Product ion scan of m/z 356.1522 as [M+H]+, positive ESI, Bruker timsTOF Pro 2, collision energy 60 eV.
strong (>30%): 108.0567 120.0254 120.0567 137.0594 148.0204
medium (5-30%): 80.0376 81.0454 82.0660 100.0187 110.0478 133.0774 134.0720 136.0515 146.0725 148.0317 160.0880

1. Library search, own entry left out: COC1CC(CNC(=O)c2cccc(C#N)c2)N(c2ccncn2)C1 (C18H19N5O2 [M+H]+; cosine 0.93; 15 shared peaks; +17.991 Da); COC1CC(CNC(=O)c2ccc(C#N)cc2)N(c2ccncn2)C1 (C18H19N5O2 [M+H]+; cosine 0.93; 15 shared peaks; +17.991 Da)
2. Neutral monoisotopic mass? 355.1445
3. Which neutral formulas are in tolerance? C18H18FN5O2 (+1.3 ppm), C14H23F2NO7 (+1.9 ppm), C14H27Cl2N3O3 (+5.6 ppm), C14H24ClF2N3O3 (-7.0 ppm); 56 CHNOPSFCl formulas within 10 ppm
4. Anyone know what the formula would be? C18H18FN5O2
5. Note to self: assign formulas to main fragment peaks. 148.0204 C8H3FNO+, 120.0254 C7H3FN+, 100.0187 C7H2N+, 82.0660 C5H8N+
6. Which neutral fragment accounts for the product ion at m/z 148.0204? C10H16N4O
7. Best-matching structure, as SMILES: COC1CC(CNC(=O)c2ccc(F)c(C#N)c2)N(c2ccncn2)C1
